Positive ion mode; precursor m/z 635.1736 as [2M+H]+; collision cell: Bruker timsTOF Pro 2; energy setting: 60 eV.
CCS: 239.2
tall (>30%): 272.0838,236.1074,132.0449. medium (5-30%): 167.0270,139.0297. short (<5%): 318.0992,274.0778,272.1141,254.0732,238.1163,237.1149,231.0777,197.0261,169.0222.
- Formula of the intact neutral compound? C17H16ClNO3
- What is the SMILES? Cc1cc(Cl)c(C(=O)Nc2cccc(CC(=O)O)c2)cc1C
